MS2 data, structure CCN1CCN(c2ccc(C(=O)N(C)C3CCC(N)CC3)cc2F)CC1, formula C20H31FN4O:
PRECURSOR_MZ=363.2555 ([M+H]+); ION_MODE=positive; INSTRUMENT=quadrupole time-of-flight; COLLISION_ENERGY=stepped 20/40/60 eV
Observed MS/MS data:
below 5% | 138.0720 [C8H9FN+] 178.0912 [C10H11FN2+] 192.1065 [C11H13FN2+] 195.0938 [C10H12FN2O+]
5-30% | 123.0252 [C7H4FO+] 164.0515 [C9H7FNO+] 266.1677 [C14H21FN3O+] 363.2566 [C20H32FN4O+]
above 30% of base peak | 235.1251 [C13H16FN2O+] 346.2301 [C20H29FN3O+]
Collision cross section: 203.8
